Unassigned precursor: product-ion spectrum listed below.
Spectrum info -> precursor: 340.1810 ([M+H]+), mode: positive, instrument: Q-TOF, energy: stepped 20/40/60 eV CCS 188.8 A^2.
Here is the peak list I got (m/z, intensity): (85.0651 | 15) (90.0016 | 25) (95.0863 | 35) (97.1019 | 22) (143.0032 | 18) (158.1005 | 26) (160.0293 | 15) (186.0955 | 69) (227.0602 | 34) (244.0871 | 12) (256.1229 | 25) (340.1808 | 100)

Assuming [M+H]+, what neutral mass results? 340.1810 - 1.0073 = 339.1737 Da.
Q: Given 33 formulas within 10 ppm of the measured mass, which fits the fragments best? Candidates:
C15H25N5O2S +2.4 ppm, 100%
C10H26ClN9S +5.0 ppm, 78%
C12H23F2N5O4 +5.6 ppm, 83%
C14H29NO6S +6.4 ppm, 94%
C13H24F3N5S +9.6 ppm, 80%
Fragment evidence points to C15H25N5O2S; deviation +2.4 ppm, 6 rings plus double bonds.
Subformula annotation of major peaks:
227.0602 C8H11N4O2S+, loss of C7H15N
186.0955 C9H16NOS+, loss of C6H10N4O
158.1005 C8H16NS+, loss of C7H10N4O2
95.0863 C7H11+, loss of C8H15N5O2S
90.0016 C2H4NOS+, loss of C13H22N4O
Interpreted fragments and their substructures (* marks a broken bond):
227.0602 *C(=O)CSc1nnnn1C1CCOCC1
186.0955 *SCC(=O)NC1CCC(C)CC1
95.0863 *C1CCC(C)CC1
90.0016 *NC(=O)CS*
Identified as CC1CCC(NC(=O)CSc2nnnn2C2CCOCC2)CC1 (molecular formula C15H25N5O2S).
